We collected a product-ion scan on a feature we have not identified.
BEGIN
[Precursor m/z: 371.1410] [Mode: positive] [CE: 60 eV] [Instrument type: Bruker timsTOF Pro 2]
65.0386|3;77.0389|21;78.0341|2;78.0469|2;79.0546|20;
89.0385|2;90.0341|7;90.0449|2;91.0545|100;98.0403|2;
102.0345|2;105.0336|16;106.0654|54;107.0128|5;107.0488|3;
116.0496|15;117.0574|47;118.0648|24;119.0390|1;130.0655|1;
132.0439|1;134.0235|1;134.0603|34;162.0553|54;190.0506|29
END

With [M+H]+ as the ion type, we get M = 371.1410 - 1.0073 = 370.1337.
103 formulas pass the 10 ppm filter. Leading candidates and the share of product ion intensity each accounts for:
C13H19FN8O2S +0.4 ppm, 100%
C17H20F2N2O5 -0.8 ppm, 100%
C14H23N6O2PS -1.0 ppm, 100%
C20H19FN2O4 +2.3 ppm, 100%
C16H18N8OS +3.5 ppm, 100%
C20H19FN2O4 and C17H20F2N2O5 explain the fragments about equally well. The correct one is C20H19FN2O4 (+2.3 ppm, RDBE 12).
Main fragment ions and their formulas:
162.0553 C9H8NO2+, loss of C11H12FNO2
134.0603 C8H8NO+, loss of C12H12FNO3
118.0648 C8H8N+, loss of C12H12FNO4
117.0574 C8H7N+, loss of C12H13FNO4
106.0654 C7H8N+, loss of C13H12FNO4
Fragment-to-structure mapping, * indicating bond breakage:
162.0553 *c1cccc(N2CCOC2=O)c1
All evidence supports C20H19FN2O4 with the connectivity O(CC1CC1)c1ccc(F)cc1NC(=O)c1cccc(N2CCOC2=O)c1.
